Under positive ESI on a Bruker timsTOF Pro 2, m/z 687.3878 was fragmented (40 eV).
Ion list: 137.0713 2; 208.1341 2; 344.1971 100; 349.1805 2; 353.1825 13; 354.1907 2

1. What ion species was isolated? [2M+H]+
2. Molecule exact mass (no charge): 343.1896
3. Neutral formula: C19H25N3O3
4. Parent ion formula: C38H51N6O6+
5. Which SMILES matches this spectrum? COc1cc2c(cc1OC)CCN(C(=O)c1cc(C(C)C)[nH]n1)CC2
